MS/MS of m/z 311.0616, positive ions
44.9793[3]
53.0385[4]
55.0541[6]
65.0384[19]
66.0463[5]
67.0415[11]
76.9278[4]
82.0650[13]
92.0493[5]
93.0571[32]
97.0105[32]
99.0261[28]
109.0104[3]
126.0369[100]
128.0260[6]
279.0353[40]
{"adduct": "[M+H]+", "candidate_formulas": "C14H15ClN2O2S (+0.2 ppm), C20H7FN2O (+0.3 ppm), C7H14F4N4OS2 (-0.6 ppm), C14H12ClF5 (-1.4 ppm), C9H18ClF3N2S2 (-2.8 ppm); 41 CHNOPSFCl formulas within 5 ppm", "formula": "C14H15ClN2O2S", "precursor_ion": "C14H16ClN2O2S+", "fragments": "279.0353 C13H12ClN2OS+, 126.0369 C6H8NS+, 99.0261 C5H7S+, 97.0105 C5H5S+, 93.0571 C6H7N+", "neutral_losses": "CH4O (methanol) to 279.0353", "smiles": "c1(Cl)ccccc1NC(=O)NCC(OC)c1ccsc1", "instrument": "Orbitrap ID-X, MSn scans merged into one pseudo-MS2", "collision_energy": "NCE 15/20/40/60 merged"}
